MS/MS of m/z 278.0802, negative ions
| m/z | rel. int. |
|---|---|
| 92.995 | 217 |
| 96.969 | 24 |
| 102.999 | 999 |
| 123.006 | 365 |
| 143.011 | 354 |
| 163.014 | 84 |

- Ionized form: [M-H]-
- what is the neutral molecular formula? C12H13F4NO2
- Assigned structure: CCC(CO)NC(=O)c1ccc(F)cc1C(F)(F)F
- Which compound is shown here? 4-fluoro-N-(1-hydroxybutan-2-yl)-2-(trifluoromethyl)benzamide
- Instrument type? Bruker timsTOF Pro 2
- Which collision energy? 60 eV
- Collision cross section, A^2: 163.5
